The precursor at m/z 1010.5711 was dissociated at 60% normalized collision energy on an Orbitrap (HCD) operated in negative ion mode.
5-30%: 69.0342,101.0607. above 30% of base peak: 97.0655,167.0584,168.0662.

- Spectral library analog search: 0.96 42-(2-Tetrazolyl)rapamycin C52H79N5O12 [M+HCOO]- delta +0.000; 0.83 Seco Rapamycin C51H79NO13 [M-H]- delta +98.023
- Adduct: [M+HCOO]-
- Provide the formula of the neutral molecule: C52H79N5O12
- Structure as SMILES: COC1CC2CCC(C)C(O)(O2)C(=O)C(=O)N2CCCCC2C(=O)OC(C(C)CC2CCC(n3cnnn3)C(OC)C2)CC(=O)C(C)C=C(C)C(O)C(OC)C(=O)C(C)CC(C)C=CC=CC=C1C
- Name: Zotarolimus
